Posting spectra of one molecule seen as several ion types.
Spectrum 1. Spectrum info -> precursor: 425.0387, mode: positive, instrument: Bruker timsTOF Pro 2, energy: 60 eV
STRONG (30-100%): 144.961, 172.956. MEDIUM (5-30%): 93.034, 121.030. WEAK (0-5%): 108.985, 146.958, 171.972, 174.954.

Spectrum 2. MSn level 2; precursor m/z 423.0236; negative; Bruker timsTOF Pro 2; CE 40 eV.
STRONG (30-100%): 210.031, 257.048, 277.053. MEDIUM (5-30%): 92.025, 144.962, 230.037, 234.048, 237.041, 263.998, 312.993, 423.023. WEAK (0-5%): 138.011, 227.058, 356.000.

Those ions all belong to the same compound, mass 424.0314 from 425.0387 as [M+H]+; 424.0309 from 423.0236 as [M-H]-.
{"formula": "C18H12Cl2F2N4O2", "fragments": "from the [M-H]- precursor, 257.048 C12H6FN4O2-, 237.041 C12H5N4O2-, 210.031 C11H4N3O2-, 144.962 C6H3Cl2-, 92.025 C4H2N3-", "smiles": "O=C(Nc1cnn(C(F)F)c1)c1ccc(NC(=O)c2cc(Cl)cc(Cl)c2)cc1", "name": "3,5-dichloro-N-(4-{[1-(difluoromethyl)-1H-pyrazol-4-yl]carbamoyl}phenyl)benzamide"}
